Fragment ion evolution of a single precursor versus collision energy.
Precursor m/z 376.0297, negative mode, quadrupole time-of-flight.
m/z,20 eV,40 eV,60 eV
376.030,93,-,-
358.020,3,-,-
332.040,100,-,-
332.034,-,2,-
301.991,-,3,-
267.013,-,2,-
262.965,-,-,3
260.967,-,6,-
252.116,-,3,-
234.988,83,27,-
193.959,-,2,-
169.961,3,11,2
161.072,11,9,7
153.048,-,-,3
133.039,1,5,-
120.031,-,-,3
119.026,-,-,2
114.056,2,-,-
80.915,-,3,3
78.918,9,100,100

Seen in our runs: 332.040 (C15H15BrN3O-) tops the low-energy scan, 78.918 (Br-) tops the high-energy scan.
1. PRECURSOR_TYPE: [M-H]-
2. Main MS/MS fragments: 332.040 C15H15BrN3O-; 234.988 C10H8BrN2-; 161.072 C9H9N2O-; 78.918 Br-
3. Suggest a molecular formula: C16H16BrN3O3
4. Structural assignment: Cc1c(C(=O)N(CC(=O)O)C2CC2)cnn1-c1ccc(Br)cc1
